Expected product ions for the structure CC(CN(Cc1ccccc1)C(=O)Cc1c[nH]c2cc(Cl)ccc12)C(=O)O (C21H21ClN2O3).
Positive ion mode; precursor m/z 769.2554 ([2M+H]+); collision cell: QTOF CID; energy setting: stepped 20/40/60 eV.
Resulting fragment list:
385.132 100 C21H22ClN2O3+
367.121 34 C21H20ClN2O2+
254.073 44
194.118 21 C11H16NO2+
176.109 5 C11H14NO+
164.026 9 C9H7ClN+
120.080 4 C8H10N+
104.071 5 C4H10NO2+
91.055 14 C7H7+
Ion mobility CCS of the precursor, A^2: 271.6
